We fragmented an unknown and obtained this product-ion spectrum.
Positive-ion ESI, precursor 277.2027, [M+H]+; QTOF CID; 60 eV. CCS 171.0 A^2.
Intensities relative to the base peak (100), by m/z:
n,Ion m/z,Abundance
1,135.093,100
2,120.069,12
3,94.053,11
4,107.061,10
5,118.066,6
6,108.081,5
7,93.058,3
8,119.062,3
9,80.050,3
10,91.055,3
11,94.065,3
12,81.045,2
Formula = C15H24N4O
Smiles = O=C(NCc1cn2c(n1)CCCC2)N1CCCC(C)C1
